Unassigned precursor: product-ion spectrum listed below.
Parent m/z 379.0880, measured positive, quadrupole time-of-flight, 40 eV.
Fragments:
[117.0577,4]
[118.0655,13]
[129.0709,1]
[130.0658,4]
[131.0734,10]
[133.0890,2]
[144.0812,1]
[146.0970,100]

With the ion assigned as [M+H]+, the free molecule has mass 379.0880 - 1.0073 = 378.0807.
Taking C18H19ClN2O3S from the 166 candidates at 10 ppm (+0.6 ppm error, RDBE 10).
Product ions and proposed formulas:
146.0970 C10H12N+, loss of C8H8ClNO3S
131.0734 C9H9N+, loss of C9H11ClNO3S
130.0658 C9H8N+, loss of C9H12ClNO3S
118.0655 C8H8N+, loss of C10H12ClNO3S
117.0577 C8H7N+, loss of C10H13ClNO3S
Best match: N-(2-chloro-5-methanesulfonylphenyl)-2-(2-methyl-2,3-dihydro-1H-indol-1-yl)acetamide (C18H19ClN2O3S), SMILES CC1Cc2ccccc2N1CC(=O)Nc1cc(S(C)(=O)=O)ccc1Cl
